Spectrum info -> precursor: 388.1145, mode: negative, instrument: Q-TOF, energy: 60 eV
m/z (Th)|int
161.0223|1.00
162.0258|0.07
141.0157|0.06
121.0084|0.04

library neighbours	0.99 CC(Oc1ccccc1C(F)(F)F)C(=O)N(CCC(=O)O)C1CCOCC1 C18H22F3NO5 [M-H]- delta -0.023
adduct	[M+HCOO]-
neutral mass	343.1144
candidate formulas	C15H16F3N3O3 (+5.6 ppm), C20H19ClFNO (+6.9 ppm), C11H23FN3O4PS (+9.3 ppm), C8H19F5N5O2P (-9.8 ppm); 68 CHNOPSFCl formulas within 10 ppm
formula	C15H16F3N3O3
smiles	Cc1noc(C)c1NC(=O)NCCOc1ccccc1C(F)(F)F
